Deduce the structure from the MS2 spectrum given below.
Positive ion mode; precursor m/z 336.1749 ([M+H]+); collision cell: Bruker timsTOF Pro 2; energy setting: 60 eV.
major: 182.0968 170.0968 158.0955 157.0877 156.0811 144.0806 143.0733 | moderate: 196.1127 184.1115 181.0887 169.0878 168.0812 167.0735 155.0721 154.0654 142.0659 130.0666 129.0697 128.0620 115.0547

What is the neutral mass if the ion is [M+H]+? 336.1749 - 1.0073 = 335.1676 Da.
Within 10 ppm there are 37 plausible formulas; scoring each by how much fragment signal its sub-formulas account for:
C25H21N +0.7 ppm, 100%
C15H19F2N7 +1.9 ppm, 100%
C17H25N3O2S +2.6 ppm, 100%
C14H21N7O3 -8.8 ppm, 100%
Spectrum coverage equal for C17H25N3O2S and C25H21N. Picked C17H25N3O2S, +2.6 ppm, RDBE 7.
Assigned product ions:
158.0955 C11H12N+, loss of C6H14N2O2S
157.0877 C11H11N+, loss of C6H15N2O2S
156.0811 C11H10N+, loss of C6H16N2O2S
154.0654 C11H8N+, loss of C6H18N2O2S
144.0806 C10H10N+, loss of C7H16N2O2S
143.0733 C10H9N+, loss of C7H17N2O2S
142.0659 C10H8N+, loss of C7H18N2O2S
130.0666 C9H8N+, loss of C8H18N2O2S; indolylmethyl (quinolinium)
115.0547 C9H7+, loss of C8H19N3O2S
Thus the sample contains (1-cyclopropylethyl)(methyl){[2-(4-methyl-1H-indol-3-yl)ethyl]sulfamoyl}amine (C17H25N3O2S), drawn as Cc1cccc2[nH]cc(CCNS(=O)(=O)N(C)C(C)C3CC3)c12.
